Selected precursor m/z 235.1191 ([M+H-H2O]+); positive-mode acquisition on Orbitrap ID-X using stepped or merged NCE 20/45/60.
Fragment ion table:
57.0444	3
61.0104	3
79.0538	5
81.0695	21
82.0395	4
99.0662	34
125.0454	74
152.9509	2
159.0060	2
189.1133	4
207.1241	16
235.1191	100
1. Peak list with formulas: 207.1241 C10H15N4O+; 125.0454 C4H5N4O+; 99.0662 C3H7N4+; 81.0695 C6H9+; 79.0538 C6H7+
2. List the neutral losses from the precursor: CO (carbon monoxide) to 207.1241
3. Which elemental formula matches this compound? C11H16N4O3
4. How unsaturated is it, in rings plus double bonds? 6
5. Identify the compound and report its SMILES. C(=O)(O)C1CCCC(C(=O)Nc2n[nH]c(C)n2)C1
